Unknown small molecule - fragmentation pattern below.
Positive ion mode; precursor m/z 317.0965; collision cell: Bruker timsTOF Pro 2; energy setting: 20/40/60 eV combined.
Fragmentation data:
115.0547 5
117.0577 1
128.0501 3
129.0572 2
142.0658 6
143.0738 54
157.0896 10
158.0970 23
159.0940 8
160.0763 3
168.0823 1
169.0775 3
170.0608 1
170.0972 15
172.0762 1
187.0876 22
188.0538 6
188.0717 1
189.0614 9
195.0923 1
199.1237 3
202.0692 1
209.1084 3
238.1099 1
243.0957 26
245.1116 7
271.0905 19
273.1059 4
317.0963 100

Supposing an [M+H]+ ion, M works out to 317.0965 - 1.0073 = 316.0892 Da.
Within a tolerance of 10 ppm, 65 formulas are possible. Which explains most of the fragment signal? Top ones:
C13H17FN2O4S -0.3 ppm, 72%
C9H22ClN4O2PS +0.8 ppm, 77%
C12H15F2N4O2P -2.7 ppm, 79%
C13H15ClF2N4O -3.2 ppm, 79%
C16H16N2O3S +3.4 ppm, 97%
best_formula=C16H16N2O3S ppm_error=+3.4 rdbe=10
Taking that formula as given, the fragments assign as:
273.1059 C15H17N2OS+, loss of carbon dioxide (CO2)
271.0905 C15H15N2OS+, loss of formic acid (or H2O + CO) (CH2O2)
245.1116 C14H17N2S+, loss of C2O3
243.0957 C14H15N2S+, loss of C2H2O3
187.0876 C11H11N2O+, loss of C5H6O2S
143.0738 C10H9N+, loss of C6H8NO3S
142.0658 C10H8N+, loss of C6H9NO3S
Bond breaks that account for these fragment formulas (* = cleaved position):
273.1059 *C1(NC(=O)c2cc(C)nc3ccccc23)CCSC1
271.0905 *C1(NC(=O)c2cc(C)nc3ccccc23)CCSC1
187.0876 *NC(=O)c1cc(C)nc2ccccc12
143.0738 *c1cc(C)nc2ccccc12
The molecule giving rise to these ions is C1(NC(=O)c2cc(C)nc3ccccc23)(C(=O)O)CCSC1 (C16H16N2O3S).
